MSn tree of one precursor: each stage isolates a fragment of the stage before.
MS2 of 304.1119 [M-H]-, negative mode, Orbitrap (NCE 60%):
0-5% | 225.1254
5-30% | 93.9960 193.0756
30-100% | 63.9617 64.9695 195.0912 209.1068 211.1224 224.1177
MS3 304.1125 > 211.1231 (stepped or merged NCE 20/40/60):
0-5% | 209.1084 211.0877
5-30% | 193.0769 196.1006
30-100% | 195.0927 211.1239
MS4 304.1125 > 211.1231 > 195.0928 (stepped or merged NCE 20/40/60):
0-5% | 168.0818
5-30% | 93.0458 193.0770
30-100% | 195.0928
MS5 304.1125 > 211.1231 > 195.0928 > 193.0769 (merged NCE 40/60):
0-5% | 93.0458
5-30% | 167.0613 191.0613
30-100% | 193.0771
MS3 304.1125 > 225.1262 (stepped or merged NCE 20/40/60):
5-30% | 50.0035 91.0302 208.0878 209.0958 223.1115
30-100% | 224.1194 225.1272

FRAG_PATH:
C15H18N3O2S- -(CH3NO2S)-> C14H15N2- -(CH4)-> C13H11N2- -(H2)-> C13H9N2-
1. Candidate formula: C15H19N3O2S
2. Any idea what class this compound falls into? Pyridinesulfonamides
3. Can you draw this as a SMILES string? CNS(=O)(=O)c1cccnc1Nc1cccc(C(C)C)c1
